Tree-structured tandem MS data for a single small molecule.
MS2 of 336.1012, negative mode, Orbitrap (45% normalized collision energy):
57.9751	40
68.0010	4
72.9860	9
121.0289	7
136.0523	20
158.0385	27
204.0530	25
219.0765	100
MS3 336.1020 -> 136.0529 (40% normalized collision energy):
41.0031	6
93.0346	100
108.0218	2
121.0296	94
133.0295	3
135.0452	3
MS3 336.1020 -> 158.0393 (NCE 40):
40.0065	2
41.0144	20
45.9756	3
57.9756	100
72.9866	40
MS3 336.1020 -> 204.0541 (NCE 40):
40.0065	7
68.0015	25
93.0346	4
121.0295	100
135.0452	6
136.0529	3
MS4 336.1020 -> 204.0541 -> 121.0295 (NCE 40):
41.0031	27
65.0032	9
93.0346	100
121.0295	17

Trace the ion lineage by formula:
C15H18N3O4S- -(C7H10N3O2S)-> C8H8O2-
C15H18N3O4S- -(C10H10O3)-> C5H8N3OS-
Fragmented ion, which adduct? [M-H]-
MolecularFormula: C15H19N3O4S
Proposed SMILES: CCOCc1nnc(NC(=O)Cc2ccc(OC)c(OC)c2)s1
